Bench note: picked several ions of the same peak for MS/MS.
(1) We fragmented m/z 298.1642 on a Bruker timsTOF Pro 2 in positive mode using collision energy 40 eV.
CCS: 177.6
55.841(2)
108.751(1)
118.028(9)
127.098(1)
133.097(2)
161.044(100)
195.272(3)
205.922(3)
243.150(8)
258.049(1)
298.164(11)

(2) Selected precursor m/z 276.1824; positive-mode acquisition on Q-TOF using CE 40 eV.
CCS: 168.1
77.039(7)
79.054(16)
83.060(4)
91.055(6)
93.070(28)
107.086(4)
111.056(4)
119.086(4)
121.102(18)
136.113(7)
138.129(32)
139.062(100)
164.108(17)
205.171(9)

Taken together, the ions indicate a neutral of 275.1750 from 298.1642 as [M+Na]+; 275.1751 from 276.1824 as [M+H]+.
Q: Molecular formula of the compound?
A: C14H21N5O
Q: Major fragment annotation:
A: from the [M+Na]+ precursor, 161.044 C5H6N4NaO+; 118.028 C5H5NNaO+
Q: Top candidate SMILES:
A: N(C(=O)N1CC2C3CCC(C3)C2C1)c1nnn(C)c1C
